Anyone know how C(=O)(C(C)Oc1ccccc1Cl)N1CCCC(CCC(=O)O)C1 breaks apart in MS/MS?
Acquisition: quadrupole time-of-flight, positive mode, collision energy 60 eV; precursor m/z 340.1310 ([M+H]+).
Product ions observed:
70.066 [9] 79.054 [9] 81.070 [15] 82.067 [9] 84.081 [87] 91.054 [21] 94.065 [12] 95.086 [13] 96.081 [100] 98.097 [7] 110.097 [9] 110.999 [11] 112.112 [9] 138.091 [7] 140.107 [69] 184.133 [11]
